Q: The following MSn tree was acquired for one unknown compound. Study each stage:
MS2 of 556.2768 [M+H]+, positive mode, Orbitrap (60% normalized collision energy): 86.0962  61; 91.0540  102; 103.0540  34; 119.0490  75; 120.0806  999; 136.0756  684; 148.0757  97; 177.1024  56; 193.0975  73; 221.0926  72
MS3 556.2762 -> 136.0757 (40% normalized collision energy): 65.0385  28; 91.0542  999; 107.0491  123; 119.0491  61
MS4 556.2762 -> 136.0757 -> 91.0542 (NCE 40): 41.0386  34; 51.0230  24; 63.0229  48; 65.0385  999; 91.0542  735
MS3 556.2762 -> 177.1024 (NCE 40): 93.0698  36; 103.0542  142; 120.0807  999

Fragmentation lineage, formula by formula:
C28H38N5O7+ -(C20H28N4O6)-> C8H10NO+ -(CH3NO)-> C7H7+
C28H38N5O7+ -(C18H25N3O6)-> C10H13N2O+
FORMULA: C28H37N5O7
CLASS: Carboxylic acids and derivatives / Amino acids, peptides, and analogues
SMILES: CC(C)CC(NC(=O)C(Cc1ccccc1)NC(=O)CNC(=O)CNC(=O)C(N)Cc1ccc(O)cc1)C(=O)O
NAME: Leu-enkephalin
